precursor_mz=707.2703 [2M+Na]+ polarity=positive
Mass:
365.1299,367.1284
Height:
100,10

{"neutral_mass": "342.1402", "formula": "C19H22N2O2S", "instrument": "Bruker timsTOF Pro 2", "collision_energy": "stepped 20/40/60 eV", "ccs": "254.7"}
